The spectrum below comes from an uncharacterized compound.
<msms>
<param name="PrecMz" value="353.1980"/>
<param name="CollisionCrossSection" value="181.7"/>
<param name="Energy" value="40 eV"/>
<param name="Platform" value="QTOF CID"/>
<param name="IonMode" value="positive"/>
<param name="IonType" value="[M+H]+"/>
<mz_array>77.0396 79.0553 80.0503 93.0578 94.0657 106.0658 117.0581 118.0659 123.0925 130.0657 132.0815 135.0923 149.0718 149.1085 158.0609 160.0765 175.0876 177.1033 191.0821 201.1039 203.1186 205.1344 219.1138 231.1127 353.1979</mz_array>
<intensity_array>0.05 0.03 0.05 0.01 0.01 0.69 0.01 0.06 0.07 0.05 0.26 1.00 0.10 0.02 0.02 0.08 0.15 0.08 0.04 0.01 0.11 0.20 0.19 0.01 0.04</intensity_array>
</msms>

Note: [M+H]+ assumed; M = 353.1980 - 1.0073 = 352.1907 Da.
Mass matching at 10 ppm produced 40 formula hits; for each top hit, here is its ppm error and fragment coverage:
C17H25FN4O3 -1.0 ppm, 97%
C20H24N4O2 +2.3 ppm, 97%
C18H29N2O3P -2.4 ppm, 100%
C17H28N4O2S -7.3 ppm, 97%
Parsimony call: C20H24N4O2 (+2.3 ppm, RDBE 11) beats C18H29N2O3P, which covers the fragments equally but needs more heteroatom kinds.
With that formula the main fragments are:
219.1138 C12H15N2O2+, loss of C8H10N2
205.1344 C12H17N2O+, loss of C8H8N2O
203.1186 C12H15N2O+, loss of C8H10N2O
175.0876 C10H11N2O+, loss of C10H14N2O
160.0765 C10H10NO+, loss of C10H15N3O
149.0718 C8H9N2O+, loss of C12H16N2O
135.0923 C8H11N2+, loss of C12H14N2O2
132.0815 C9H10N+, loss of C11H15N3O2
106.0658 C7H8N+, loss of C13H17N3O2
Explained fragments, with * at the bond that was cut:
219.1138 *C(=O)CCC(*)C(=O)NCc1ccc(C)nc1
205.1344 *C1CCC(=O)N(CC)C1c1ccncc1
203.1186 *C1CCC(=O)N(CC)C1c1ccncc1
149.0718 *C(=O)NCc1ccc(C)nc1
Assigned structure CCN1C(=O)CCC(C(=O)NCc2ccc(C)nc2)C1c1ccncc1; molecular formula C20H24N4O2.
